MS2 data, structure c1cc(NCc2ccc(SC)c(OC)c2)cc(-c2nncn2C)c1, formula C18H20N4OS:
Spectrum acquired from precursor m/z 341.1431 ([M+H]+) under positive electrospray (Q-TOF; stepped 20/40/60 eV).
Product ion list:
strong (>30%): 167.053 [C9H11OS+] 174.091 341.144 [C18H21N4OS+]
medium (5-30%): 107.050 [C7H7O+] 146.072 [C8H8N3+] 147.080 151.022 [C8H7OS+] 152.030 153.036 [C8H9OS+] 173.083 [C9H9N4+] 187.098 [C10H11N4+] 188.105 293.140 [C17H17N4O+]
weak (<5%): 91.055 [C7H7+] 135.027 [C8H7S+] 169.050 [C9H5N4+]
CCS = 178.5
